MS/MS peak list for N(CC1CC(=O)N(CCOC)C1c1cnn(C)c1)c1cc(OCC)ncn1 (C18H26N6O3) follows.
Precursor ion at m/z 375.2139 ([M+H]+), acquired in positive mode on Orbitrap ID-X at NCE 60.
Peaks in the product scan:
peak 124.0501 I=100.0 C5H6N3O+, peak 121.0756 I=64.3 C7H9N2+, peak 133.0755 I=29.6 C8H9N2+, peak 57.0444 I=24.3, peak 152.0819 I=21.1 C7H10N3O+, peak 59.0490 I=18.8 C3H7O+, peak 162.0663 I=18.3 C8H8N3O+, peak 95.0603 I=16.7 C5H7N2+
